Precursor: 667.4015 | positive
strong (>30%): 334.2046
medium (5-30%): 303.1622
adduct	[2M+H]+
formula	C17H24FN5O
instrument	Bruker timsTOF Pro 2
collision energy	40 eV
ccs	257.4
